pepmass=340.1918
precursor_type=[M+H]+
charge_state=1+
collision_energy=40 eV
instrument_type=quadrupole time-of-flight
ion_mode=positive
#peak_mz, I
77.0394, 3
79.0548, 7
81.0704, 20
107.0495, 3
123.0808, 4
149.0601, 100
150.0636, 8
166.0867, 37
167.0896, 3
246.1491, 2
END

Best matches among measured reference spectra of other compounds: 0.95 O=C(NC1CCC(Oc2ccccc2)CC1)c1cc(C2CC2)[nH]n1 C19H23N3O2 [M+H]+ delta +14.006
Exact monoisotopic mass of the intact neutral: 339.1834
Write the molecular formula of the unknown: C21H25NO3
Neutral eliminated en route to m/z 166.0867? C12H14O
Inferred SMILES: c1ccccc1OC1CCC(NC(=O)c2occ3c2CCCC3)CC1
